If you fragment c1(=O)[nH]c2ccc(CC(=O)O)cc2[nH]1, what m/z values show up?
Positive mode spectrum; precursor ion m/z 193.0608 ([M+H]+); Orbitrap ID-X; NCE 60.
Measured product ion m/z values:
(147.0548,1000); (148.0626,303); (92.0490,135); (120.0677,105); (119.0598,76); (93.0568,52); (94.0647,42); (105.0442,37); (65.0382,35); (106.0647,28); (120.0439,28); (95.0487,27); (80.0490,25)
